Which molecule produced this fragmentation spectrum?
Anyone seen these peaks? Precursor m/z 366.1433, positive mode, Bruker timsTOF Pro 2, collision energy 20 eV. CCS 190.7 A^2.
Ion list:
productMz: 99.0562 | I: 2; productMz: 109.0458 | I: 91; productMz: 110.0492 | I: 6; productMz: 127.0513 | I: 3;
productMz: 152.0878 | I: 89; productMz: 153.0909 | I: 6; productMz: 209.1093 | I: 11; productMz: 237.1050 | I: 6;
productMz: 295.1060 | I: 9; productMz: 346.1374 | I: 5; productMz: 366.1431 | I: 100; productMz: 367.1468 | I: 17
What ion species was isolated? [M+H]+
Formula: C18H18F3N3O2
Structural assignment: CN(CC(=O)NCC(=O)Nc1ccc(F)c(F)c1)Cc1ccc(F)cc1
